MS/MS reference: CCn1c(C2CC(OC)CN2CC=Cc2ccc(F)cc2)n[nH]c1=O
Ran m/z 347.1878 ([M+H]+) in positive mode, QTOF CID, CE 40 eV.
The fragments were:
30-100%: m/z 135.0614
5-30%: m/z 133.0458,115.0551,109.0457
